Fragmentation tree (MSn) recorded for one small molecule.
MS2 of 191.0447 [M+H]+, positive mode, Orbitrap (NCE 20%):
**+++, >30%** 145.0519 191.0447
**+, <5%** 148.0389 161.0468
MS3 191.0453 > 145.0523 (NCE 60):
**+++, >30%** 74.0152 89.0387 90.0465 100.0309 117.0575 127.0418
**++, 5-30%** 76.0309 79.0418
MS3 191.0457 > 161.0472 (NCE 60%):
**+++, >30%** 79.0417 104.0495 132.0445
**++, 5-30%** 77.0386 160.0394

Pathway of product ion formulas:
C9H7N2O3+ -(NO2)-> C9H7NO+
C9H7N2O3+ -(NO)-> C9H7NO2+
Question: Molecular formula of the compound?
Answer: C9H6N2O3
Question: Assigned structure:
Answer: O=[N+]([O-])c1ccc(O)c2ncccc12
Question: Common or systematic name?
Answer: Nitroxoline
